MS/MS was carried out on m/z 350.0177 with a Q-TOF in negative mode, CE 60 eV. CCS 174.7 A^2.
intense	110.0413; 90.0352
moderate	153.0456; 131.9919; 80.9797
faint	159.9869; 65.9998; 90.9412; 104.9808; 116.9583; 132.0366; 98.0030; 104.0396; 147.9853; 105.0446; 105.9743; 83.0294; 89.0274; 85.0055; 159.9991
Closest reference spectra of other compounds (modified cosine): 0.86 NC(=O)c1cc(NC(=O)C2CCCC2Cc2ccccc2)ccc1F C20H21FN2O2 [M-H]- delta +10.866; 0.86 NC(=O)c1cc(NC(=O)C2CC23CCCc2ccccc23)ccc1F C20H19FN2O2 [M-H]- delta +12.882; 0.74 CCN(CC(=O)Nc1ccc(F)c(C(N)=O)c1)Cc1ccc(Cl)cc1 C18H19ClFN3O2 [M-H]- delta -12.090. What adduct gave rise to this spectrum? [M-H]-. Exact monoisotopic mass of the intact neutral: 351.0245. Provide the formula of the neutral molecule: C15H11ClFN3O2S. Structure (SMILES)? NC(=O)c1cc(NCc2cnoc2-c2ccc(Cl)s2)ccc1F.
